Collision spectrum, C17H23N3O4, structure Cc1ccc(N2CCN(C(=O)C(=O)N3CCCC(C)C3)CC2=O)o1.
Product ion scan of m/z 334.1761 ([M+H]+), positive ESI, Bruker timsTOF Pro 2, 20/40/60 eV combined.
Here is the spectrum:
peak_list <- data.frame(x = c(81.034, 83.086, 84.082, 98.097, 126.092, 134.085, 135.092, 179.083, 197.129, 288.172, 306.182, 334.176),
  i = c(4.2, 9.3, 5.6, 8.7, 54.3, 6.3, 5.7, 5.4, 25.1, 7.6, 45.2, 100.0))
